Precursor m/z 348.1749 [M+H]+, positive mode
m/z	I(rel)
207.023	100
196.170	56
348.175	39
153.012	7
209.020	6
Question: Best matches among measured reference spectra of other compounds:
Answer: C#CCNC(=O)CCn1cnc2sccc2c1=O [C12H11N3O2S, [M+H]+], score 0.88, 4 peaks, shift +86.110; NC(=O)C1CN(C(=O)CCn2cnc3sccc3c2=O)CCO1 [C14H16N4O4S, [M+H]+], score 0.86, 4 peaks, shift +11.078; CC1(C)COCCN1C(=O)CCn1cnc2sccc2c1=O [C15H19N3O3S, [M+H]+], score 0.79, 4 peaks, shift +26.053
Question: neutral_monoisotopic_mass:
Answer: 347.1667
Question: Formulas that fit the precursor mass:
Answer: C26H21N (+0.6 ppm), C12H24F3N3O5 (+2.4 ppm), C18H25N3O2S (+2.5 ppm); 50 CHNOPSFCl formulas within 10 ppm
Question: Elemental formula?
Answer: C18H25N3O2S
Question: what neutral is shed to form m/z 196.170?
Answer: C6H4N2OS
Question: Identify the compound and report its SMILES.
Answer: O=C(CCn1cnc2sccc2c1=O)NCC1CCCCCCC1
Question: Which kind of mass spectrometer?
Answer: Bruker timsTOF Pro 2
Question: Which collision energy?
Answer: 20 eV
Question: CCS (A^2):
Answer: 191.4
